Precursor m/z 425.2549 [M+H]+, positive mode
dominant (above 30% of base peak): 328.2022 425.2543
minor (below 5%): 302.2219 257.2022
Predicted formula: C24H32N4O3. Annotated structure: O=C(CN1CCCC1C1CCN(Cc2ccccc2)CC1)NC(=O)NCc1ccco1. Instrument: Bruker timsTOF Pro 2. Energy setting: 20 eV. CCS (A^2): 196.3.
